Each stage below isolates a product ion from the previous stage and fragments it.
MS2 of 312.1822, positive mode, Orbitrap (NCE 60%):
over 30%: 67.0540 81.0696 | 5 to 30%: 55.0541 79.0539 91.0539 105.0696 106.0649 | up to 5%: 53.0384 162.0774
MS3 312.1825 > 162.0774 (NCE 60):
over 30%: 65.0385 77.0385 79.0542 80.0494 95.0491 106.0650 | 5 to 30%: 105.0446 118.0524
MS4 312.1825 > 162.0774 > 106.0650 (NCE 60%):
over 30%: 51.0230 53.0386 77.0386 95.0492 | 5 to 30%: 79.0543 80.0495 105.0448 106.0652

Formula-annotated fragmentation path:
C17H22N5O+ -(C10H14O)-> C7H8N5+ -(N4)-> C7H8N+
1. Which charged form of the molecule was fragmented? [M+H]+
2. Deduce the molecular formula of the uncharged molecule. C17H21N5O
3. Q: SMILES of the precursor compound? O=C(Nc1ccccc1-c1nn[nH]n1)C1CCC(C2CC2)CC1
